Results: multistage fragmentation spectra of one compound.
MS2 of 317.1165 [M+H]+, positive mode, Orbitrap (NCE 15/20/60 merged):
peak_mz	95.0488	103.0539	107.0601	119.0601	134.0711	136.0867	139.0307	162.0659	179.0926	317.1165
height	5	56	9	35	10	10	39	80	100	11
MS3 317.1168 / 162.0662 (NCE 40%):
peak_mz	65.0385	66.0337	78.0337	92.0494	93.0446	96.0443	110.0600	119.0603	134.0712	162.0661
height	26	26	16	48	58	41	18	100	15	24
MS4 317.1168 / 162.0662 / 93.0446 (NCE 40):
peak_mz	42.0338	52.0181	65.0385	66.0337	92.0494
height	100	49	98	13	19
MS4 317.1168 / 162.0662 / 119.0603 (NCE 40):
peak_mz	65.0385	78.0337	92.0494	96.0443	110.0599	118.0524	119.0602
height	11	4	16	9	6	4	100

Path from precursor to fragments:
C16H18ClN4O+, minus C8H10ClN gives C8H8N3O+, minus C3H3NO gives C5H5N2+
C16H18ClN4O+, minus C8H10ClN gives C8H8N3O+, minus CHNO gives C7H7N2+
formula	C16H17ClN4O
smiles	CC(NC(=O)N1CCc2nccnc2C1)c1cccc(Cl)c1
